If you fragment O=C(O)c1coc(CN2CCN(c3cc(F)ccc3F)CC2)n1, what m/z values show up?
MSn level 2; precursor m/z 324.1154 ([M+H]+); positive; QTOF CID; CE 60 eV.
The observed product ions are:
140.031 [1.00] C7H4F2N+, 196.081 [0.17] C10H10F2N2+, 113.020 [0.15] C6H3F2+, 168.062 [0.15] C9H8F2N+, 181.057 [0.10] C9H7F2N2+, 70.066 [0.08] C4H8N+, 120.025 [0.08] C7H3FN+, 127.036 [0.06] C7H5F2+, 195.073 [0.05] C10H9F2N2+, 153.038 [0.05] C8H5F2N+, 148.055 [0.04] C9H7FN+, 148.031 [0.04], 142.046 [0.04] C7H6F2N+, 141.026 [0.03], 156.061 [0.02] C8H8F2N+.
CCS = 165.3
